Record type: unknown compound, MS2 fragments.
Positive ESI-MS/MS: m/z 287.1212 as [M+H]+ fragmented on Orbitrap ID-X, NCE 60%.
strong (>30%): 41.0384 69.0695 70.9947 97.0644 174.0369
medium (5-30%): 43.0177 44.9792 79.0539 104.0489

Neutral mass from [M+H]+: 287.1212 - 1.0073 = 286.1139 Da.
Filtering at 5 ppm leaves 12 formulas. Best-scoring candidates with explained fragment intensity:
C16H18N2OS -0.2 ppm, 100%
C10H17F3N2O4 -0.4 ppm, 69%
C13H16F2N2O3 +3.6 ppm, 78%
C13H19FN2O2S -4.2 ppm, 82%
C16H18N2OS (-0.2 ppm, RDBE 9) gives the best fit to the product ions.
Peak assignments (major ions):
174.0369 C10H8NS+, loss of C6H11NO
97.0644 C6H9O+, loss of C10H10N2S
79.0539 C6H7+, loss of C10H12N2OS
69.0695 C5H9+, loss of C11H10N2OS
43.0177 C2H3O+, loss of C14H16N2S
41.0384 C3H5+, loss of C13H14N2OS
Which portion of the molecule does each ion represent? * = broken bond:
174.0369 *Cc1csc(-c2ccccc2)n1
97.0644 *C(=O)C1CC1(C)C
79.0539 *c1ccccc1
69.0695 *C1CC1(C)C
Output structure CC1(C)CC1C(=O)NCc1csc(-c2ccccc2)n1, formula C16H18N2OS.
